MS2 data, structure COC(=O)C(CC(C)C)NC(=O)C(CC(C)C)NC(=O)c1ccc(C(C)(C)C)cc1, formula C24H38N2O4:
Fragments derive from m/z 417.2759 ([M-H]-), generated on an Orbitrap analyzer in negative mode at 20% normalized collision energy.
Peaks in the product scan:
- 30-100%: 371.1409 176.1067
- 5-30%: 417.2735 341.2577 323.1378 385.2472 208.1327 140.0705
- 0-5%: 248.0731 372.1446
